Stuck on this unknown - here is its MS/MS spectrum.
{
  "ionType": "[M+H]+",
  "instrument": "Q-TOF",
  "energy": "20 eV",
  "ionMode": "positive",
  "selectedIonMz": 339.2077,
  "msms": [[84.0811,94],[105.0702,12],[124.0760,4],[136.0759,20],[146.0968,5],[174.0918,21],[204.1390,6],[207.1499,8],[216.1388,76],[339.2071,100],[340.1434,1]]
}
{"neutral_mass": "338.1994", "precursor_ion": "C21H27N2O2+", "fragments": "216.1388 C14H18NO+, 174.0918 C11H12NO+, 84.0811 C5H10N+", "diagnostic_ions": "84.0811 = tetrahydropyridinium (piperidine type)", "formula": "C21H26N2O2", "rdbe": "10", "groups": "amide; methoxy; aniline nitrogen; benzene ring; piperidine", "smiles": "c1cccc(OC)c1NC1CCN(C(=O)C(C)c2ccccc2)CC1"}
